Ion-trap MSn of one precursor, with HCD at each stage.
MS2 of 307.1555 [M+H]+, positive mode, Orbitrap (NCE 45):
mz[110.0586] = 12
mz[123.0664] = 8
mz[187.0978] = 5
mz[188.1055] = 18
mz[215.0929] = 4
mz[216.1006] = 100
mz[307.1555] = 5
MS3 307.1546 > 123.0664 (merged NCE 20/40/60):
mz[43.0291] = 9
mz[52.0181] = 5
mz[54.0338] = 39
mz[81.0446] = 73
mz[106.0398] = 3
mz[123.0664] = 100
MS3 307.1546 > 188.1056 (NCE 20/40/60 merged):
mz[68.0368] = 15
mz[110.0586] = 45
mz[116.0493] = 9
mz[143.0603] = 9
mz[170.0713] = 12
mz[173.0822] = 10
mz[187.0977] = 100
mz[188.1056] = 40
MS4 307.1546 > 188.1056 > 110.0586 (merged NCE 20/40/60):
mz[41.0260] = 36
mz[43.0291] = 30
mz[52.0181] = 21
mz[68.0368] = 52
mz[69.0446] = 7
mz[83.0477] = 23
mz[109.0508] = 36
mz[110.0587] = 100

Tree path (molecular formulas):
C18H19N4O+ -(C13H12O)-> C5H7N4+
C18H19N4O+ -(C8H7O)-> C10H12N4+ -(C6H6)-> C4H6N4+
formula: C18H18N4O
smiles: Nc1ncc(Cc2ccc(OCc3ccccc3)cc2)c(N)n1
